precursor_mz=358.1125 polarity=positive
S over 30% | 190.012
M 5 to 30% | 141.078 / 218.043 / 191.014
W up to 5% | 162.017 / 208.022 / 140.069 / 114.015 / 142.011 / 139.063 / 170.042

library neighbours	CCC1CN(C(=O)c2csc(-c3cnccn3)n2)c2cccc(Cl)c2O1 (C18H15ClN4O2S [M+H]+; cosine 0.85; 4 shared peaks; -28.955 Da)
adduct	[M+H]+
neutral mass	357.1049
candidate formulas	C21H21Cl2N (+0.3 ppm), C14H14F3N5O3 (+1.0 ppm), C12H22F2N3O3PS (-9.9 ppm); 93 CHNOPSFCl formulas within 10 ppm
formula	C14H14F3N5O3
fragments	218.043 C9H7F3NO2+; 190.012 C7H3F3NO2+; 162.017 C6H3F3NO+; 141.078 C5H9N4O+
groups	amide; pyridine; trifluoromethyl
smiles	C1Cn2c(n[nH]c2=O)CN1C(=O)c1ccc(C(F)(F)F)nc1OCC
name	7-[2-ethoxy-6-(trifluoromethyl)pyridine-3-carbonyl]-2H,3H,5H,6H,7H,8H-[1,2,4]triazolo[4,3-a]pyrazin-3-one
instrument	Bruker timsTOF Pro 2
collision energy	40 eV
ccs	270.5
